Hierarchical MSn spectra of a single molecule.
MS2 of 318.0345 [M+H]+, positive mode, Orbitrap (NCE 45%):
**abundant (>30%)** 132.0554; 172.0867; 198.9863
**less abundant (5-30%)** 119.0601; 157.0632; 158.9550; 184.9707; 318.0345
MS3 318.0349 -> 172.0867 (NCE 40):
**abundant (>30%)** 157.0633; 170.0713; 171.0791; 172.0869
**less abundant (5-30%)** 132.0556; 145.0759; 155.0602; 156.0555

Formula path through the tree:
C13H13BrN5+ -(C3H3BrN2)-> C10H10N3+
Top-ranked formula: C13H12BrN5. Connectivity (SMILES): N#Cc1cc(N2CC(Cn3cc(Br)cn3)C2)ccn1. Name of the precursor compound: 4-{3-[(4-bromo-1H-pyrazol-1-yl)methyl]azetidin-1-yl}pyridine-2-carbonitrile.
